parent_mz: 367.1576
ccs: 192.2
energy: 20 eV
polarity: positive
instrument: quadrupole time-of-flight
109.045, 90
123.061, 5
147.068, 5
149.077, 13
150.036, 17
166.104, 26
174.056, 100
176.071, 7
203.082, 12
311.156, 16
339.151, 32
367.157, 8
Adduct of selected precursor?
[M+H]+
Molecular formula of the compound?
C20H19FN4O2
What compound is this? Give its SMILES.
COc1cccc(-n2cc(C(=O)N3CC(C)(c4ccccc4F)C3)nn2)c1
